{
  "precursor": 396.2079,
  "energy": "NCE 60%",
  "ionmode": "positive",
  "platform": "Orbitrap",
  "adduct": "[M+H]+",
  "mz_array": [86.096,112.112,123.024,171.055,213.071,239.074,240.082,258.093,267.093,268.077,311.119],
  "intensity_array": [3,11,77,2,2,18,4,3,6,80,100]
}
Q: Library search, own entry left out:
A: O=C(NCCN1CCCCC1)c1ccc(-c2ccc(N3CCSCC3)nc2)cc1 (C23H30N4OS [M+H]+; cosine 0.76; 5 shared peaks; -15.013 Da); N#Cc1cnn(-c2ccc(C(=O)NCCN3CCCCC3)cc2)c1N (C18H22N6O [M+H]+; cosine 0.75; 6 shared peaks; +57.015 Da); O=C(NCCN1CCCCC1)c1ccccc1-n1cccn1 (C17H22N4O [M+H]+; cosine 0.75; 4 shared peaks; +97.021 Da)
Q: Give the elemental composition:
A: C23H26FN3O2
Q: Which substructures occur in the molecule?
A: amide; tertiary amine; benzene ring; piperidine; aryl fluoride
Q: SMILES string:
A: O=C(NCCN1CCCCC1)c1ccc2c(c1)N(C(=O)c1ccc(F)cc1)CC2
